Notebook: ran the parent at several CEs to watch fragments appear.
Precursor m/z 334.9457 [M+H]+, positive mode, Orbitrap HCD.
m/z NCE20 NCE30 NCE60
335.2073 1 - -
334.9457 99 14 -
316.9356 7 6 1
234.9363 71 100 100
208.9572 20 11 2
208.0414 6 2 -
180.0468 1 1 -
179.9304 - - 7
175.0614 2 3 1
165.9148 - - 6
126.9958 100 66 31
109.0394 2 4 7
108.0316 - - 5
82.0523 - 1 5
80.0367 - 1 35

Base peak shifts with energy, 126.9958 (C4H3N2OS+) first, then 234.9363 (C5H4IN2O+) at the top of the ramp.
Question: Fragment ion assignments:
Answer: 234.9363 C5H4IN2O+, 208.9572 C4H6IN2+, 126.9958 C4H3N2OS+, 80.0367 C4H4N2+
Question: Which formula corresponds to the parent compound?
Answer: C8H7IN4OS
Question: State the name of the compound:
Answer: 4-iodo-1-methyl-N-(1,3-thiazol-2-yl)-1H-pyrazole-5-carboxamide
Question: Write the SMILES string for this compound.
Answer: c1(I)cnn(C)c1C(=O)Nc1nccs1
